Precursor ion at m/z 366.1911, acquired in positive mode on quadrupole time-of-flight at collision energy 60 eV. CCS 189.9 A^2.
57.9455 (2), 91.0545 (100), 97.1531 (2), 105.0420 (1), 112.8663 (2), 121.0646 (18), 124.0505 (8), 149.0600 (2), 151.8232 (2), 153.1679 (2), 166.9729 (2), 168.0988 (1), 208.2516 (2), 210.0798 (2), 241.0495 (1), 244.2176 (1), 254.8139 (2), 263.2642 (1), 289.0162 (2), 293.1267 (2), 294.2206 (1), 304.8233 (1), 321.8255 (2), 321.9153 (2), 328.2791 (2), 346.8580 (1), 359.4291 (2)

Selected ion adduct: [M+Na]+. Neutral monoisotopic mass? 343.2008. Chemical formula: C18H25N5O2. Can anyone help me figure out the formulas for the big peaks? 121.0646 C8H9O+, 91.0545 C7H7+. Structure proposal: C1CCC1C1COCCN(c2nnnn2Cc2ccccc2OC)C1.
